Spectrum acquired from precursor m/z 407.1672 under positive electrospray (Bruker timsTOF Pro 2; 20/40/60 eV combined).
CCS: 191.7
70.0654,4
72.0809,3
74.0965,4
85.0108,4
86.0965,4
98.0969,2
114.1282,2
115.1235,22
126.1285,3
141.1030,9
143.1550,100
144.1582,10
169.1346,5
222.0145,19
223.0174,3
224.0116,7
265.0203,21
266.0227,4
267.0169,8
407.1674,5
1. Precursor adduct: [M+H]+
2. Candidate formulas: C12H29Cl2FN8S (+0.6 ppm), C20H27ClN4OS (+1.3 ppm), C23H20F2N4O (-1.5 ppm), C17H25ClF2N4O3 (+3.9 ppm), C16H27ClN4O6 (-4.9 ppm); 151 CHNOPSFCl formulas within 10 ppm
3. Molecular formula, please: C20H27ClN4OS
4. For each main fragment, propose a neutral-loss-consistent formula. 265.0203 C12H10ClN2OS+; 222.0145 C11H9ClNS+; 143.1550 C8H19N2+; 141.1030 C7H13N2O+; 115.1235 C6H15N2+
5. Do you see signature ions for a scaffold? 70.0654 = pyrrolinium (proline/pyrrolidine immonium)
6. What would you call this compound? N-{2-[2-(4-chlorophenyl)-1,3-thiazol-4-yl]ethyl}-3-(diethylamino)pyrrolidine-1-carboxamide
7. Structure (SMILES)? CCN(CC)C1CCN(C(=O)NCCc2csc(-c3ccc(Cl)cc3)n2)C1
